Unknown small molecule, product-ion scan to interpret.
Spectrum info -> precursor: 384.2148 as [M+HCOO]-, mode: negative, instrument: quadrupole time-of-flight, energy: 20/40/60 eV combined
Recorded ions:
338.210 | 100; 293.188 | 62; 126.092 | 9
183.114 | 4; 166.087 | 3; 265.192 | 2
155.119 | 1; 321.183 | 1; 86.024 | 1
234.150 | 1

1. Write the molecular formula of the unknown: C17H29N3O4
2. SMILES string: NC(=O)C(O)CNC(=O)C1CCC(NC(=O)CC2CCCC2)CC1
